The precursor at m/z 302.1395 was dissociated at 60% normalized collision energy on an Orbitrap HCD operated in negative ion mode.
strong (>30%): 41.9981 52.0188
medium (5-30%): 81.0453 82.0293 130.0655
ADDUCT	[M-H]-
NEUTRAL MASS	303.1471
CANDIDATE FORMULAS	C17H21NO4 (-0.9 ppm), C12H22ClN5O2 (+1.9 ppm), C11H22N5O3P (+2.5 ppm); 15 CHNOPSFCl formulas within 5 ppm
FORMULA	C17H21NO4
PRECURSOR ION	C17H20NO4-
FRAGMENTS	82.0293 C4H4NO-, 52.0188 C3H2N-, 41.9981 CNO-
SMILES	O=C1OC(C(=O)NCC2(O)CCCCC2)Cc2ccccc21
